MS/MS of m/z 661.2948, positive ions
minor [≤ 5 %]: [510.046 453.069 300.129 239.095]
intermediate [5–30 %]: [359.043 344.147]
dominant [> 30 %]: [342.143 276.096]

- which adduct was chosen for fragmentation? [2M+Na]+
- What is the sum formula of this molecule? C16H21N3O4
- Total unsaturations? 8
- Give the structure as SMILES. COCc1nc(C2COCCN2C(=O)C2CC3C=CC2C3)no1
- Instrument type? Bruker timsTOF Pro 2
- Collision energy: 40 eV
- Collision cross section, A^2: 238.0
